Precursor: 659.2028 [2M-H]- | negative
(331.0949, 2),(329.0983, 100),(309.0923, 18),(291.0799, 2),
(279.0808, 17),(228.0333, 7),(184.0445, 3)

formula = C14H19FN2O4S
rdbe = 6
smiles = Cc1cc(S(N)(=O)=O)cc(C(=O)N2CC(F)CC2CO)c1C
instrument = Bruker timsTOF Pro 2
collision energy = 20/40/60 eV combined
ccs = 236.5
